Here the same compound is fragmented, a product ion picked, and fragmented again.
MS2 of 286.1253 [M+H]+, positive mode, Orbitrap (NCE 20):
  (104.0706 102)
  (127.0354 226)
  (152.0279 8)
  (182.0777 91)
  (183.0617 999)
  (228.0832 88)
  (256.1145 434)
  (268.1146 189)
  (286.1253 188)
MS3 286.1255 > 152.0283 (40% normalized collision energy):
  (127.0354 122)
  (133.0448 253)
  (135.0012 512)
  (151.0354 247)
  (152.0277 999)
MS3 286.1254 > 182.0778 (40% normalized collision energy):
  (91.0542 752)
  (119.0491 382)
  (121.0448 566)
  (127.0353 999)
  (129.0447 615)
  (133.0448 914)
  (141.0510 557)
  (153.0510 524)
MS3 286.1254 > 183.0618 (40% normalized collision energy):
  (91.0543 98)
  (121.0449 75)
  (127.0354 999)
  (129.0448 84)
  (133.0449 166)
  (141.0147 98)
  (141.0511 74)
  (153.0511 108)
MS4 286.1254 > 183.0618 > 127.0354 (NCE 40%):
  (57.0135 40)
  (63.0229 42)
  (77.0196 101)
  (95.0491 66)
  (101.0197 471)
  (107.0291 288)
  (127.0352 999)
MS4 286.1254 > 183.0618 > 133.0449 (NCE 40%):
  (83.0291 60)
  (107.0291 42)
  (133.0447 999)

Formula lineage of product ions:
C14H18F2NO3+ -(C4H8O3)-> C10H10F2N+
C14H18F2NO3+ -(C4H9NO2)-> C10H9F2O+ -(C3H4O)-> C7H5F2+
C14H18F2NO3+ -(C4H9NO2)-> C10H9F2O+ -(CH3FO)-> C9H6F+
{"formula": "C14H17F2NO3", "smiles": "CCOC(=O)CNC1CCOC1c1ccc(F)c(F)c1"}
